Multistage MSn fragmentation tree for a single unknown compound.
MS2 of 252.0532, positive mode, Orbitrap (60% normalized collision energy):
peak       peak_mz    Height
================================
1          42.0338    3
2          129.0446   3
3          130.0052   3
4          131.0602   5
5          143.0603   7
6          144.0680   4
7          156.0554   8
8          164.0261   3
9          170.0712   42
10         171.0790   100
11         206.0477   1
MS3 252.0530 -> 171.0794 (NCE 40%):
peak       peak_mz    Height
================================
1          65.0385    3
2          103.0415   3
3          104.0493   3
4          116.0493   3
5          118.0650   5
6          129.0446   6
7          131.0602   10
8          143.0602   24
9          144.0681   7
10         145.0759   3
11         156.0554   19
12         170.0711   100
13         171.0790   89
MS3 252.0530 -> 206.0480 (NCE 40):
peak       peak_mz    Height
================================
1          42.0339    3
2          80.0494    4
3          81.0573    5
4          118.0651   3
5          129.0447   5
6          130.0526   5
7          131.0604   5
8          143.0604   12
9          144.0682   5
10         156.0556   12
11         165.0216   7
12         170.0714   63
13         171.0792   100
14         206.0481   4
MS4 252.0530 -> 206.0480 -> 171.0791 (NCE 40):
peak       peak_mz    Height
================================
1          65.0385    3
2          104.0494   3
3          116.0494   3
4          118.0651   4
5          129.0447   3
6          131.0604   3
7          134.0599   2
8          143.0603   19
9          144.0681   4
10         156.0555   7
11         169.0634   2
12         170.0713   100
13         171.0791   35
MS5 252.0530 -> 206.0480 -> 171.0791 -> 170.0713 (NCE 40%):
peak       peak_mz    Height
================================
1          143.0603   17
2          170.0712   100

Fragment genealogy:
C11H11ClN3O2+ -(CH2ClO2)-> C10H9N3+
C11H11ClN3O2+ -(CH2O2)-> C10H9ClN3+ -(Cl)-> C10H9N3+ -(H)-> C10H8N3+
Question: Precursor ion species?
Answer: [M+H]+
Question: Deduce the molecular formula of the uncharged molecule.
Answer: C11H10ClN3O2
Question: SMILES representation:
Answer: Cc1cc(C)n(-c2ccc(Cl)c(C(=O)O)n2)n1
